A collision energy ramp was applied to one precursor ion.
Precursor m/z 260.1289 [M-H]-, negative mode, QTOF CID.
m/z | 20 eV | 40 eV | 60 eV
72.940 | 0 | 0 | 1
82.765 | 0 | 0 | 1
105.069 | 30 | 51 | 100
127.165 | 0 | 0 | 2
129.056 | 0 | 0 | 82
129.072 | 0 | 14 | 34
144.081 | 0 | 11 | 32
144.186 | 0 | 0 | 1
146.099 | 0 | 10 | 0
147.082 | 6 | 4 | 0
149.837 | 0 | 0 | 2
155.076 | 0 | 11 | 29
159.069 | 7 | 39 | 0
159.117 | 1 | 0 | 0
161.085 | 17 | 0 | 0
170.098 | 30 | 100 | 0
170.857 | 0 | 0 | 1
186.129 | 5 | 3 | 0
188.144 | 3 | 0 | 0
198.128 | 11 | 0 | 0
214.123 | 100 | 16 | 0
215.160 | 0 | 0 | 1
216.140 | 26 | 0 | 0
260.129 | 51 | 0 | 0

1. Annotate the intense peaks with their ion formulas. 216.140 C14H18NO-; 214.123 C14H16NO-; 198.128 C14H16N-; 170.098 C12H12N-; 161.085 C10H11NO-; 159.069 C10H9NO-; 155.076 C11H9N-; 146.099 C10H12N-
2. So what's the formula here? C15H19NO3
3. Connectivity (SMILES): CCc1ccc(C(=O)N(CC(=O)O)CC2CC2)cc1
4. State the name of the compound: 2-[N-(cyclopropylmethyl)-1-(4-ethylphenyl)formamido]acetic acid
